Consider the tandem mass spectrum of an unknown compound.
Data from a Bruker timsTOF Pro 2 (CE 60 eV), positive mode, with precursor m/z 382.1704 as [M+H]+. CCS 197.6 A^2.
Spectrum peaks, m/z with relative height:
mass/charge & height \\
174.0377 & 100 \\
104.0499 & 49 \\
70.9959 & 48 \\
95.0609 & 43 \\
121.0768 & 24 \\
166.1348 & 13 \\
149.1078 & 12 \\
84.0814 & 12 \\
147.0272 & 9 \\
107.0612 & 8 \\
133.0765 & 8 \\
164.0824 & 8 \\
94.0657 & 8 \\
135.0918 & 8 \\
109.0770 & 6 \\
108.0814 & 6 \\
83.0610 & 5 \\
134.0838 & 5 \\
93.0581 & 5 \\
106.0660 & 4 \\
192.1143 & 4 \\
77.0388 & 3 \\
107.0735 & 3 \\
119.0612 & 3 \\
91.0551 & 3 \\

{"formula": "C20H23N5OS", "smiles": "Cn1nccc1C1CCN(C(=O)NCc2csc(-c3ccccc3)n2)CC1", "name": "4-(1-methyl-1H-pyrazol-5-yl)-N-[(2-phenyl-1,3-thiazol-4-yl)methyl]piperidine-1-carboxamide"}
